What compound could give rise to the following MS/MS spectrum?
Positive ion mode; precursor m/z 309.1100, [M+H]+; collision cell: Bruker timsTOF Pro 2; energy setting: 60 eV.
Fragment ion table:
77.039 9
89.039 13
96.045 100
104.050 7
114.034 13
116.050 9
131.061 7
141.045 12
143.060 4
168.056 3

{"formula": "C15H12N6O2", "name": "6-[(5-methyl-1,3-oxazol-2-yl)methyl]-3-phenyl-3H,6H,7H-[1,2,3]triazolo[4,5-d]pyrimidin-7-one", "smiles": "Cc1cnc(Cn2cnc3c(nnn3-c3ccccc3)c2=O)o1"}
